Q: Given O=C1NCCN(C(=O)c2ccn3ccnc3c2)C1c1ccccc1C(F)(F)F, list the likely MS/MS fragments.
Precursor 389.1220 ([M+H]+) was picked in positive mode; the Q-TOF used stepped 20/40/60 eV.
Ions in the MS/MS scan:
abundant, 30-100%	117.0451 [C7H5N2+], 145.0400 [C8H5N2O+], 389.1225 [C19H16F3N4O2+]
less abundant, 5-30%	90.0345, 118.0524 [C7H6N2+], 165.0466, 174.0666 [C9H8N3O+], 185.0716, 188.0819 [C10H10N3O+], 349.1103 [C19H14FN4O2+]
low abundance, 0-5%	119.0602 [C7H7N2+], 158.0603 [C10H8NO+], 195.0746, 223.0679 [C11H9F2N2O+], 329.1029 [C19H13N4O2+]
Collision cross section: 182.3
